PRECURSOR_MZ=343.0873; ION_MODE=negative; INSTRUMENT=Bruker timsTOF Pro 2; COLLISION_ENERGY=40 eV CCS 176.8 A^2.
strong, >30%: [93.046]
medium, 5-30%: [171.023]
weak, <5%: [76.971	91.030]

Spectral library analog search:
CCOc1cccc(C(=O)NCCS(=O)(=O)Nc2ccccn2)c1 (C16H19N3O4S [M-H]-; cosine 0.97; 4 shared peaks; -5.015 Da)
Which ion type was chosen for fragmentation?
[M-H]-
Formula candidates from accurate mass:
C14H10F2N8O (0.0 ppm), C16H16N4O3S (+0.8 ppm), C18H17ClF4 (-2.7 ppm), C15H21Cl2F3O (+7.0 ppm), C14H26Cl2O3S (-9.9 ppm); 93 CHNOPSFCl formulas within 10 ppm
Neutral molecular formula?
C16H16N4O3S
What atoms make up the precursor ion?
C16H15N4O3S-
Can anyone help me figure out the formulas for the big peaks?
171.023 C6H7N2O2S-; 93.046 C5H5N2-; 76.971 CHO2S-
Putative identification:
3-(cyanomethyl)-N-{2-[(pyridin-2-yl)sulfamoyl]ethyl}benzamide
What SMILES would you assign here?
N#CCc1cccc(C(=O)NCCS(=O)(=O)Nc2ccccn2)c1
